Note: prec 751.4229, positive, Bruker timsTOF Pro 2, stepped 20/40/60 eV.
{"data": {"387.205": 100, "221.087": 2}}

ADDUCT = [2M+Na]+
FORMULA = C20H29FN2O3
PRECURSOR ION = C40H58F2N4NaO6+
